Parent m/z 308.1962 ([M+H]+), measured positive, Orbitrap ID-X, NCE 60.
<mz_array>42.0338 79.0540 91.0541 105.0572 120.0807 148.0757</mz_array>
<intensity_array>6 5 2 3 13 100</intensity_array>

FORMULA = C16H25N3O3
CLASS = Benzene and substituted derivatives / Benzoic acids and derivatives
SMILES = CN(C)c1ccc(C(=O)NCCCCCCC(=O)NO)cc1
